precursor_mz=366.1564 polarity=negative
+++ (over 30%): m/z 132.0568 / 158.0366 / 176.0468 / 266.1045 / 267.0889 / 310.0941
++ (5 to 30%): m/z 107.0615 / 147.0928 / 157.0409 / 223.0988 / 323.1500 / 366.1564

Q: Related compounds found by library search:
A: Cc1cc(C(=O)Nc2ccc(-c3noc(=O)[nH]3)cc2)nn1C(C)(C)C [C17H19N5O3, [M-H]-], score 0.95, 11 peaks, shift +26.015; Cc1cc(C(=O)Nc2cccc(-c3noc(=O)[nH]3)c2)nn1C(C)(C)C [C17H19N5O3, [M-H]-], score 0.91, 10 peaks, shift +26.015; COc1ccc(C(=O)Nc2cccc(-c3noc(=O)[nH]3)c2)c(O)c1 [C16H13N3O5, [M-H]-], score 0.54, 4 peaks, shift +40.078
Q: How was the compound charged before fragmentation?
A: [M-H]-
Q: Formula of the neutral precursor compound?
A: C19H21N5O3
Q: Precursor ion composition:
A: C19H20N5O3-
Q: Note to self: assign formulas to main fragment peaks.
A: 310.0941 C15H12N5O3-, 266.1045 C14H12N5O-, 176.0468 C8H6N3O2-
Q: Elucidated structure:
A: CC(C)(C)n1nc(C(=O)Nc2ccc(-c3noc(=O)[nH]3)cc2)cc1C1CC1
Q: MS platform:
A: Bruker timsTOF Pro 2
Q: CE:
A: 40 eV
Q: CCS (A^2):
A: 209.0
